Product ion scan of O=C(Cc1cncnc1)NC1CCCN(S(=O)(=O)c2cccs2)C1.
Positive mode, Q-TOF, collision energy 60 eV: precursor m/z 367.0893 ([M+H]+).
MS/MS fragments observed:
strong (30-100%): 146.957 [C4H3O2S2+] / 98.991. medium (5-30%): 82.996 [C4H3S+] / 121.040 [C6H5N2O+] / 93.045 [C5H5N2+] / 82.066 [C5H8N+] / 94.053 [C5H6N2+]. weak (0-5%): 83.074 [C5H9N+] / 84.082 [C5H10N+].
Ion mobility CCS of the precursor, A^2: 177.8
